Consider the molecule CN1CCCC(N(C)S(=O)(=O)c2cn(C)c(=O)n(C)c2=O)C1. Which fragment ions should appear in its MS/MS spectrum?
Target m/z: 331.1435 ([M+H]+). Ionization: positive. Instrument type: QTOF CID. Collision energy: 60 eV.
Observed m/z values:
70.066 [219] C4H8N+, 80.050 [42] C5H6N+, 81.059 [41] C5H7N+, 83.061 [50] C4H7N2+, 83.074 [37] C5H9N+
84.081 [158] C5H10N+, 96.082 [231] C6H10N+, 98.097 [999] C6H12N+
